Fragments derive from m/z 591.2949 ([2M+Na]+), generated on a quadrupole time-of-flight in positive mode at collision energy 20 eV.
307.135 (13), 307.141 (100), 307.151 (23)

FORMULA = C17H20N2O2
PRECURSOR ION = C34H40N4NaO4+
